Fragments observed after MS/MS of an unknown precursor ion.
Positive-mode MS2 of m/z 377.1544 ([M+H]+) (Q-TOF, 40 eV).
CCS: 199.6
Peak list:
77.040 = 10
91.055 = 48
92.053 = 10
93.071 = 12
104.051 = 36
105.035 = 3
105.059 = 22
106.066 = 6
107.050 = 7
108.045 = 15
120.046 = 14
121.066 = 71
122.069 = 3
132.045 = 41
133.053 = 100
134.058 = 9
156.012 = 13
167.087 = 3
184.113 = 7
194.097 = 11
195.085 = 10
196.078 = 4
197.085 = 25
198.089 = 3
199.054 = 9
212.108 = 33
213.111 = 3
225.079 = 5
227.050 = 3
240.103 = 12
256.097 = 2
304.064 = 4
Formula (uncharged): C19H24N2O4S. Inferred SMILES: CN(C(C)C)S(=O)(=O)c1ccc(NC(=O)COc2cccc(C)c2)cc1. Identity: N-{4-[methyl(propan-2-yl)sulfamoyl]phenyl}-2-(3-methylphenoxy)acetamide.
